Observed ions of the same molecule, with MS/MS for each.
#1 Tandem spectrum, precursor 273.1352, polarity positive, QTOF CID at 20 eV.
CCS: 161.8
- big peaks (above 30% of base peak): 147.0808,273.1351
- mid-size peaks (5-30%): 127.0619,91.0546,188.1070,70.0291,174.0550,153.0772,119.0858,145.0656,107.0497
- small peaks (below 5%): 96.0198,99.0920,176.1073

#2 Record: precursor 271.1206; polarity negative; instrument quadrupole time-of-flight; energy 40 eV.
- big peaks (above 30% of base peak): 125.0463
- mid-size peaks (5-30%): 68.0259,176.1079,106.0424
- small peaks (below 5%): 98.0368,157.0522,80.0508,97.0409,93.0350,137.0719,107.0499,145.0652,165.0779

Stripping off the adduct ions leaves 272.1279 from 273.1352 as [M+H]+; 272.1279 from 271.1206 as [M-H]-.
What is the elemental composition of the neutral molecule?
C14H16N4O2
Which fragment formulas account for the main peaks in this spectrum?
from the [M-H]- precursor, 176.1079 C11H14NO-; 125.0463 C4H5N4O-; 98.0368 C3H4N3O-; 68.0259 C2H2N3-
Annotated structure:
CC(C1Cc2ccccc2O1)N(C)C(=O)c1c[nH]nn1
